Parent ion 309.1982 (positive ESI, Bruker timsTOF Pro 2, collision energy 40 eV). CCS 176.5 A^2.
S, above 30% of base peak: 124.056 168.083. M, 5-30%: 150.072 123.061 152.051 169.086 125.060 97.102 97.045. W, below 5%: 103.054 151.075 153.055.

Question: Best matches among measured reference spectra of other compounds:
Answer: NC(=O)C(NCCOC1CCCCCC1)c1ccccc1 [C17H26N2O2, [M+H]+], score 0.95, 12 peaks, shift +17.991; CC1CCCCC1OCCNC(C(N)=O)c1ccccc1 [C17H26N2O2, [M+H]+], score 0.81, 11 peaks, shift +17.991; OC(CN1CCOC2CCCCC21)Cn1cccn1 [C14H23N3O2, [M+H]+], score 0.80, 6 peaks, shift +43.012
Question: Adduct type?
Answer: [M+H]+
Question: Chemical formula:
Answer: C17H25FN2O2
Question: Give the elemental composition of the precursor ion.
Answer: C17H26FN2O2+
Question: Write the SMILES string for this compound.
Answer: C(COC1CCCCC1C)NC(C(N)=O)c1ccc(F)cc1
